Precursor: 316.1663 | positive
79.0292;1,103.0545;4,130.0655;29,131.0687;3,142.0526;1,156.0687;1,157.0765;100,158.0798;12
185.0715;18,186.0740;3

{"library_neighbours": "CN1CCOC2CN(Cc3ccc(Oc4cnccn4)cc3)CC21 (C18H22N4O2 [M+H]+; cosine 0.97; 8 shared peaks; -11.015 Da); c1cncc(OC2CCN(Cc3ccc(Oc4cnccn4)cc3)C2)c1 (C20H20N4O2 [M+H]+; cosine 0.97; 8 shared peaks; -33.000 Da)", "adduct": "[M+H]+", "candidate_formulas": "C14H22FN3O4 (-1.3 ppm), C9H23ClFN7O2 (+1.4 ppm), C17H21N3O3 (+2.3 ppm), C12H22ClN7O (+5.0 ppm), C12H27FNO5P (-6.5 ppm); 34 CHNOPSFCl formulas within 10 ppm", "formula": "C17H21N3O3", "fragments": "185.0715 C11H9N2O+, 157.0765 C10H9N2+, 130.0655 C9H8N+, 103.0545 C8H7+", "smiles": "COC1CC(CO)N(Cc2ccc(Oc3cnccn3)cc2)C1", "instrument": "Bruker timsTOF Pro 2", "collision_energy": "40 eV", "ccs": "178.4"}
